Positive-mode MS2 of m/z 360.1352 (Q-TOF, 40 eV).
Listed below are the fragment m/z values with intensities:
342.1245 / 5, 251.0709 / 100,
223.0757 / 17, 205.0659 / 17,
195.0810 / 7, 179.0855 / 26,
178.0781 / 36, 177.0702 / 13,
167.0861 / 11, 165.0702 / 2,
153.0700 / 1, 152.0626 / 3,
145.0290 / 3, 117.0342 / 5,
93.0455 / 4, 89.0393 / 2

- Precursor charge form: [M+H]+
- Molecular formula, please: C21H17N3O3
- Translate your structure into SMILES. O=C(NCc1ncccn1)c1ccc2c(c1)CC(c1ccccc1)OC2=O
